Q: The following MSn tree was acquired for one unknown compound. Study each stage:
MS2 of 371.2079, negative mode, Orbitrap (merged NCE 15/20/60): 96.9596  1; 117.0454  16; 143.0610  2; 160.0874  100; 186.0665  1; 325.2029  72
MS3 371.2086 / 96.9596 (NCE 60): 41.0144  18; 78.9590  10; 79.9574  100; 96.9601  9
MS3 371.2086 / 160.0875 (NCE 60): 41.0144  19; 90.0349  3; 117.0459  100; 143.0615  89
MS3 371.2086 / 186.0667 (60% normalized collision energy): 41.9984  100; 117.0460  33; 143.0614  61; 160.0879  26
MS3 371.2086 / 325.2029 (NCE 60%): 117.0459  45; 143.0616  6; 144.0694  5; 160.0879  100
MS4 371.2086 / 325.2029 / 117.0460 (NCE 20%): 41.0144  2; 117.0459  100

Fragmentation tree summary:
C20H27N4O3-, minus C11H17NO3 gives C9H10N3-
C20H27N4O3-, minus C10H19NO2 gives C10H8N3O-
C20H27N4O3-, minus CH2O2 gives C19H25N4O-, minus C12H20N2O gives C7H5N2-
How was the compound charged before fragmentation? [M+HCOO]-
Candidate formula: C19H26N4O
Annotated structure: CC(NC(=O)NC1CCC2CCCC2C1)c1nc2ccccc2[nH]1
